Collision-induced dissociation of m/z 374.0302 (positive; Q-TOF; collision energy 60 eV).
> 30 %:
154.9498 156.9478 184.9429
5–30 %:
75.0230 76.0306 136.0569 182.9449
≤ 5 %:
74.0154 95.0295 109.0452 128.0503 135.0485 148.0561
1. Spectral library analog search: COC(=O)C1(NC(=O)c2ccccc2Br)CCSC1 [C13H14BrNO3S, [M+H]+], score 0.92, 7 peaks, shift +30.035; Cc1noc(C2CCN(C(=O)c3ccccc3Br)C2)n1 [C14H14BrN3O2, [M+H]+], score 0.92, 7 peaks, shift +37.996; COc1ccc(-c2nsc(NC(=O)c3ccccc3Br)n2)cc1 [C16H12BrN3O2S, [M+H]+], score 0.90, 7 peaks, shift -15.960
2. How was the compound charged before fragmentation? [M+H]+
3. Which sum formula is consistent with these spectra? C17H13BrFN3O
4. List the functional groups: amide; benzene ring; pyrazole; aryl fluoride; aryl bromide
5. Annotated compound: 3-bromo-N-[1-(2-fluorophenyl)-5-methyl-1H-pyrazol-4-yl]benzamide
6. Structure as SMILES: Cc1c(NC(=O)c2cccc(Br)c2)cnn1-c1ccccc1F
